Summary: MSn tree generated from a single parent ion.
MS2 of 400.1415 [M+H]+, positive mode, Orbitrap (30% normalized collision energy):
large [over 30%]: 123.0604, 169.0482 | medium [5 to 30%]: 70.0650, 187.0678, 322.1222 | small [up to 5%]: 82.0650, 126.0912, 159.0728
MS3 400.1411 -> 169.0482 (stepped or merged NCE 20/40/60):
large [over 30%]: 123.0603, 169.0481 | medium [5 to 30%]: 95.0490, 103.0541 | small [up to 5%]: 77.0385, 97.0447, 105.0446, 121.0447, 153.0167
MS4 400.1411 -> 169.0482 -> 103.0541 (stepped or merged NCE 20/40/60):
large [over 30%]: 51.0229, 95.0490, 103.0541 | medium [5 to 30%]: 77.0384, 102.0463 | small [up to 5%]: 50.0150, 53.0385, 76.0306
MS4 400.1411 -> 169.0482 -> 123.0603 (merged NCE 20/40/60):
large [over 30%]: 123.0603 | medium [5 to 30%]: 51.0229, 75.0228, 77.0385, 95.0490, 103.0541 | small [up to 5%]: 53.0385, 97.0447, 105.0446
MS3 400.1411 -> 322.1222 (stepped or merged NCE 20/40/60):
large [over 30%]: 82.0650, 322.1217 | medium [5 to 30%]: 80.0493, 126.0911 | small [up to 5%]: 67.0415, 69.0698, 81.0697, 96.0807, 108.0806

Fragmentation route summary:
C17H21F3N5OS+ -(C8H11F2N5O)-> C9H10FS+ -(CH3FS)-> C8H7+
C17H21F3N5OS+ -(C8H11F2N5O)-> C9H10FS+ -(CH2S)-> C8H8F+
{"formula": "C17H20F3N5OS", "smiles": "CSCc1cc(F)ccc1CNC(=O)c1nnn(C2CCNC2)c1C(F)F"}
